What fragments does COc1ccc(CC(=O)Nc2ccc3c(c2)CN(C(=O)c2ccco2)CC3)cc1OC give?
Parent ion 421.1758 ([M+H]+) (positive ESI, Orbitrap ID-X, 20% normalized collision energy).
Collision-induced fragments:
small peaks (up to 5%) | 95.0126 [C5H3O2+]	175.0865 [C10H11N2O+]	353.1488 [C20H21N2O4+]
mid-size peaks (5 to 30%) | 151.0753 [C9H11O2+]	243.1128 [C14H15N2O2+]	245.0809	273.0763
big peaks (over 30%) | 421.1756 [C24H25N2O5+]
